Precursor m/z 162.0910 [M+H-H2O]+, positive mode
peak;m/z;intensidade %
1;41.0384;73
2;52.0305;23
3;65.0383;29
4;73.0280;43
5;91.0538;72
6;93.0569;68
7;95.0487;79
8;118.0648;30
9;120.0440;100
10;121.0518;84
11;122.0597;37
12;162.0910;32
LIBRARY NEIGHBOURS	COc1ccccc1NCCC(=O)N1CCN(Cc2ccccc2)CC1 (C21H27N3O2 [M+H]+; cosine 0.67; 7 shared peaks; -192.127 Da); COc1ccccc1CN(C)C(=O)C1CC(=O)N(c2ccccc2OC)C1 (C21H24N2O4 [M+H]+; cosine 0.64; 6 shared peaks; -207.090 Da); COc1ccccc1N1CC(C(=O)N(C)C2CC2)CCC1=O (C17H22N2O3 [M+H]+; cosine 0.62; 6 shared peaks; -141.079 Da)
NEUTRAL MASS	179.0946
CANDIDATE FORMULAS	C10H13NO2 (-1.9 ppm), C5H14ClN5 (+2.9 ppm)
FORMULA	C10H13NO2
SMILES	C(=O)(O)c1cc(C)n(C2CC2)c1C
INSTRUMENT	Orbitrap ID-X
COLLISION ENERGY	45% (normalized)
